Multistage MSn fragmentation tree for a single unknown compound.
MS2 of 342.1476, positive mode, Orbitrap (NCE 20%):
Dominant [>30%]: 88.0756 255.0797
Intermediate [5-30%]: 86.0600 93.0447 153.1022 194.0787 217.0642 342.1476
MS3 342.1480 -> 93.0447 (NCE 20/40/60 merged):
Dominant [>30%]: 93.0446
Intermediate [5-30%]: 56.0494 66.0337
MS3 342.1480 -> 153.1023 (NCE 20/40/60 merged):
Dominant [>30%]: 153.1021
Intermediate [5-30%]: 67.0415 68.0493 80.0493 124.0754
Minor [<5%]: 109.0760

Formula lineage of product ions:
C15H24N3O4S+ -(C10H19NO4S)-> C5H5N2+
Question: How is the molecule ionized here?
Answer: [M+H]+
Question: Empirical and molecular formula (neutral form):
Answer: C15H23N3O4S
Question: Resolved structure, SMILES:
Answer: O=C(NC1CCCCC1)c1cc(S(=O)(=O)N2CCOCC2)c[nH]1
